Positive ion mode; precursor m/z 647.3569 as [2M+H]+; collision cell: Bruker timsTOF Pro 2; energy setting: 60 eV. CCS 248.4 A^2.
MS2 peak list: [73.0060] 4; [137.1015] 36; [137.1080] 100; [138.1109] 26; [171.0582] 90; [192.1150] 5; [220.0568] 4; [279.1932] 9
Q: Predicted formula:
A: C18H21N5O
Q: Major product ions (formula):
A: 137.1080 C8H13N2+
Q: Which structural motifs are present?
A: amide; benzene ring; pyrazole
Q: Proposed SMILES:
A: CCC(NC(=O)c1c[nH]nc1-c1ccccc1)c1cnn(CC)c1
